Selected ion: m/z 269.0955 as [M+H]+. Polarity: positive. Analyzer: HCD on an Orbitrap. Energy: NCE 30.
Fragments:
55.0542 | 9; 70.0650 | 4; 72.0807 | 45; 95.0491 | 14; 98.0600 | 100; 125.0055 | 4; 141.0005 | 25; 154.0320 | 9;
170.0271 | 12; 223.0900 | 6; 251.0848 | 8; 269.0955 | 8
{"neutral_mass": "268.0882", "fragments": "141.0005 C6H5O2S+; 98.0600 C5H8NO+; 72.0807 C4H10N+", "diagnostic_ions": "70.0650 = pyrrolinium (proline/pyrrolidine immonium)", "formula": "C12H16N2O3S", "rdbe": "6", "smiles": "O=C(CNS(=O)(=O)c1ccccc1)N1CCCC1"}
